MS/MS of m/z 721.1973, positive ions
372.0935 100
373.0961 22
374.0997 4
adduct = [2M+Na]+
neutral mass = 349.1038
formula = C17H14F3N3O2
rdbe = 11
instrument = Bruker timsTOF Pro 2
collision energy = 40 eV
ccs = 246.7
